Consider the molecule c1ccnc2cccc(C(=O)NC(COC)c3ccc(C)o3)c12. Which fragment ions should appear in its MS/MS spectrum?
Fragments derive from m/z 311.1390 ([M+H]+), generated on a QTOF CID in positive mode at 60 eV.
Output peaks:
| m/z | rel. int. | ion |
|---|---|---|
| 77.0394 | 13 | C6H5+ |
| 103.0547 | 15 |  |
| 109.0650 | 5 | C7H9O+ |
| 128.0500 | 41 | C9H6N+ |
| 129.0576 | 59 | C9H7N+ |
| 130.0656 | 100 | C9H8N+ |
| 155.0612 | 52 | C10H7N2+ |
| 173.0716 | 65 | C10H9N2O+ |
Collision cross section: 180.9
